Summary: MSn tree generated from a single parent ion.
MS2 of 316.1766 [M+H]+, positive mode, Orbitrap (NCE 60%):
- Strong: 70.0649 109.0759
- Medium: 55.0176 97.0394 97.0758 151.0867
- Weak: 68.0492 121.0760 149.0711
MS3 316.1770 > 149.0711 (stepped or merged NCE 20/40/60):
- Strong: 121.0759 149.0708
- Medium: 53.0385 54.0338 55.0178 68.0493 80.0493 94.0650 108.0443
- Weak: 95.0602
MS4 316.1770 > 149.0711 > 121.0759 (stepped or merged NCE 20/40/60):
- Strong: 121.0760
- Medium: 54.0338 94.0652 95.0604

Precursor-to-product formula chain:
C16H22N5O2+ -(C8H13N3O)-> C8H9N2O+ -(CO)-> C7H9N2+
Proposed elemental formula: C16H21N5O2
Give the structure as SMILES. Cc1n[nH]c(C)c1CCC(=O)N1CCC(Oc2cccnn2)C1
